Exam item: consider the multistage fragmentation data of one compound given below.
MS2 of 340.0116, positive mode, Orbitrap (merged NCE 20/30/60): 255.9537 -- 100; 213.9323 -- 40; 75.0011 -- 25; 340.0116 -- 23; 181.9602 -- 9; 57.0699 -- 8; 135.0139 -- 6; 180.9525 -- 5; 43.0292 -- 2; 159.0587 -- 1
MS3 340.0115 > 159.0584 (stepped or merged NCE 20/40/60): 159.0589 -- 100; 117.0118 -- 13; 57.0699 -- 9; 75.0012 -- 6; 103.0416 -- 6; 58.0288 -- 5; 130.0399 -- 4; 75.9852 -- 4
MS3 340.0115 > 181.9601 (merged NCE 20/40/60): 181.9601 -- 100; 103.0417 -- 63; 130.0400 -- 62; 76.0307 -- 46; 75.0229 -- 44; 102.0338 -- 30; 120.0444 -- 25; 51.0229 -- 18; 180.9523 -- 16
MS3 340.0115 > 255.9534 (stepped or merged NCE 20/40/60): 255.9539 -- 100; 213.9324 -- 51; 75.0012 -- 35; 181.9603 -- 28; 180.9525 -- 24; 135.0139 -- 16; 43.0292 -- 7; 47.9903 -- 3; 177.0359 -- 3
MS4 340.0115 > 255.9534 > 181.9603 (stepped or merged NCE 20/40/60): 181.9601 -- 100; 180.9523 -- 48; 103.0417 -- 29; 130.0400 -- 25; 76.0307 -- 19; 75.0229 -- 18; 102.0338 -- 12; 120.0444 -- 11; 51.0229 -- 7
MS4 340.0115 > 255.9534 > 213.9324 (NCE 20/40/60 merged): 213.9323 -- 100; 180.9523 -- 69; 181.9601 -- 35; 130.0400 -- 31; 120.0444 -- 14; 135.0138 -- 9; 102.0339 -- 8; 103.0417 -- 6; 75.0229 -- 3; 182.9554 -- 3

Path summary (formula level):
C13H15BrN3OS+ -(C5H8O)-> C8H7BrN3S+ -(CH2N2)-> C7H5BrNS+
Precursor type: [M+H]+
Which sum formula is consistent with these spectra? C13H14BrN3OS
Proposed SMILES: c1(Br)ccc(-c2nsc(NC(=O)CC(C)C)n2)cc1
